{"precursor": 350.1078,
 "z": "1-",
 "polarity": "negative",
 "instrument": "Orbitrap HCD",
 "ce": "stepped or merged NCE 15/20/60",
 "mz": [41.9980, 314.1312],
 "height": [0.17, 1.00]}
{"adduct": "[M+Cl]-", "candidate_formulas": "C8H20F2N7O2P (-0.1 ppm), C17H18FN3O2 (+0.3 ppm), C12H19ClFN7 (+3.0 ppm); 18 CHNOPSFCl formulas within 5 ppm", "formula": "C17H18FN3O2"}
